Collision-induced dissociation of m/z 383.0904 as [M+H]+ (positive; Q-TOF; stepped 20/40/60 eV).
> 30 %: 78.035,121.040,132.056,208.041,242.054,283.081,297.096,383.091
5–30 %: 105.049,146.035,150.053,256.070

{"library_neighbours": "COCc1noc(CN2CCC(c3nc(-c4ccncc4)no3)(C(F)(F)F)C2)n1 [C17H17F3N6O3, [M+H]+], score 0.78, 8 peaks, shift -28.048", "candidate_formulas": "C10H19N6O6PS (+1.8 ppm), C15H13F3N6OS (+2.0 ppm), C16H15F5O5 (-2.2 ppm); 185 CHNOPSFCl formulas within 10 ppm", "formula": "C15H13F3N6OS", "precursor_ion": "C15H14F3N6OS+", "fragments": "297.096 C13H12F3N4O+, 283.081 C12H10F3N4O+, 132.056 C7H6N3+", "smiles": "FC(F)(F)C1(c2nc(-c3cccnc3)no2)CCN(Cc2cnns2)C1"}
